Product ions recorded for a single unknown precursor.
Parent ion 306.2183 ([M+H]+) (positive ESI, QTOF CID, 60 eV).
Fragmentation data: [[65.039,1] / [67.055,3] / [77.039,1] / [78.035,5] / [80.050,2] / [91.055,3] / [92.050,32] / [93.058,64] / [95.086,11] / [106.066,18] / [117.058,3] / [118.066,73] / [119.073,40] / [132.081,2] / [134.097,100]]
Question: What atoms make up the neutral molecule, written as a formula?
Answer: C17H27N3O2
Question: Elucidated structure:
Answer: OCC1CCCCC1NC(=O)NC(c1ccccn1)C(C)C
Question: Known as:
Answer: 3-[2-(hydroxymethyl)cyclohexyl]-1-[2-methyl-1-(pyridin-2-yl)propyl]urea
